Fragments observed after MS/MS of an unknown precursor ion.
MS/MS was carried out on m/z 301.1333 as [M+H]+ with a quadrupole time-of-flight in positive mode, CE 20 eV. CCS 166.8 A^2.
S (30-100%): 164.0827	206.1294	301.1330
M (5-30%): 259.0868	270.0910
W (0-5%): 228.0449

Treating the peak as [M+H]+ leaves a neutral of 301.1333 - 1.0073 = 300.1260 Da.
Q: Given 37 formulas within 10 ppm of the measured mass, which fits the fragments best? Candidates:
C10H14F2N8O +0.5 ppm, 100%
C12H20N4O3S +1.4 ppm, 100%
C12H18ClFN6 -1.8 ppm, 100%
C7H15F3N8O2 -3.3 ppm, 100%
Fragments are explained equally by C12H20N4O3S and C10H14F2N8O; identified formula C12H20N4O3S (+1.4 ppm, RDBE 5).
Peak-by-peak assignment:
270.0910 C11H16N3O3S+, loss of methylamine (CH5N)
259.0868 C9H15N4O3S+, loss of propene (C3H6)
228.0449 C8H10N3O3S+, loss of C4H11N
206.1294 C11H16N3O+, loss of CH5NO2S
164.0827 C8H10N3O+, loss of C4H11NO2S
Fragment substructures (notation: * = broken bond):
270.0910 *S(=O)(=O)C1CCN(c2nccnc2OCCC)C1
259.0868 *Oc1nccnc1N1CCC(S(=O)(=O)NC)C1
228.0449 *Oc1nccnc1N1CCC(S(*)(=O)=O)C1
206.1294 *C1CCN(c2nccnc2OCCC)C1
So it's CCCOc1nccnc1N1CCC(S(=O)(=O)NC)C1, which fits C12H20N4O3S.
